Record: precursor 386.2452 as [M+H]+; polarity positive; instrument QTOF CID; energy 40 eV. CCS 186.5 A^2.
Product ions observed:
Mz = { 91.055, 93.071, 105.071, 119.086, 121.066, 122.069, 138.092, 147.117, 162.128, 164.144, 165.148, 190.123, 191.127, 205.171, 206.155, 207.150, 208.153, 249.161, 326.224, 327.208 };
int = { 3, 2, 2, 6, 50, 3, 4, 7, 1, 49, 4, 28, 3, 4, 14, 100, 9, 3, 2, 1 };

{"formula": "C22H31N3O3", "groups": "amide, phenol, urea, benzene ring", "smiles": "CC(=O)NC1(CNC(=O)NCCc2ccc(O)cc2)C2CC3CC(C2)CC1C3", "name": "N-{2-[({[2-(4-hydroxyphenyl)ethyl]carbamoyl}amino)methyl]adamantan-2-yl}acetamide"}
